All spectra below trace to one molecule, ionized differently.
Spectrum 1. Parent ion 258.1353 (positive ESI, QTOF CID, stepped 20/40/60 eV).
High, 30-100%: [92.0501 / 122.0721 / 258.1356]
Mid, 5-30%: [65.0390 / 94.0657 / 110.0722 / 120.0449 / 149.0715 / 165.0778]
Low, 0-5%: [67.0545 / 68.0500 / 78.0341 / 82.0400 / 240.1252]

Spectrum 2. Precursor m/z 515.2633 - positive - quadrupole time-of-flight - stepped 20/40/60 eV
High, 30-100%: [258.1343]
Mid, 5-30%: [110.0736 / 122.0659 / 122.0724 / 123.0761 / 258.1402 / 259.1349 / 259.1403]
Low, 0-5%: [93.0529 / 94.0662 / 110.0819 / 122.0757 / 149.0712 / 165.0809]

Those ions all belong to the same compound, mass 257.1280 from 258.1353 as [M+H]+, 257.1280 from 515.2633 as [2M+H]+.
Formula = C13H15N5O
Fragments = from the [M+H]+ precursor, 149.0715 C8H9N2O+, 122.0721 C6H8N3+, 120.0449 C7H6NO+, 110.0722 C5H8N3+, 92.0501 C6H6N+
Smiles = Cc1cccc(C(=O)NCc2nnc3n2CCC3)n1
